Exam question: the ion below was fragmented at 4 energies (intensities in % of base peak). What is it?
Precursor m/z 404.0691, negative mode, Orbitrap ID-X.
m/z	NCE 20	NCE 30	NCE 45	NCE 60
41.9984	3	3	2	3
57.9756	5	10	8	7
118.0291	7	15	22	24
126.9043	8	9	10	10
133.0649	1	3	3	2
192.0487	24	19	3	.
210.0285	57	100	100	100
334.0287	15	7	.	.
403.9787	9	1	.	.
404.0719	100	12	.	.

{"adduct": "[M-H]-", "formula": "C19H14F3N3O2S", "smiles": "c1cc(O)ccc1N1C(=S)N(c2ccc(C#N)c(C(F)(F)F)c2)C(=O)C1(C)C"}
